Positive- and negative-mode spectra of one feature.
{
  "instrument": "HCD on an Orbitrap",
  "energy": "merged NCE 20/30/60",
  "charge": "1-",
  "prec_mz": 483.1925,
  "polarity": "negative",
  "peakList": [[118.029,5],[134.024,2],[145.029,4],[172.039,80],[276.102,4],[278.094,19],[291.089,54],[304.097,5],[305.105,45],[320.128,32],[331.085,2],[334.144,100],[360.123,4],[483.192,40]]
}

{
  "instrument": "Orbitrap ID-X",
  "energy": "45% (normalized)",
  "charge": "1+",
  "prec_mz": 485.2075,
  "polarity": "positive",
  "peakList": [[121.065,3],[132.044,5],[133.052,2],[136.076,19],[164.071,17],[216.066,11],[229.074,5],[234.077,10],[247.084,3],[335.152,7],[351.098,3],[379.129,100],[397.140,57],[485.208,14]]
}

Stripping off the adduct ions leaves 484.1998 from 483.1925 as [M-H]-, 484.2002 from 485.2075 as [M+H]+.
formula	C29H28N2O5
fragments	from the [M-H]- precursor, 334.144 C21H20NO3-; 320.128 C20H18NO3-; 305.105 C19H15NO3-; 304.097 C19H14NO3-; 291.089 C18H13NO3-
smiles	CCOc1ccc2c(c1)c(=O)c(C(=O)c1ccc(CC)cc1)cn2CC(=O)Nc1ccccc1OC
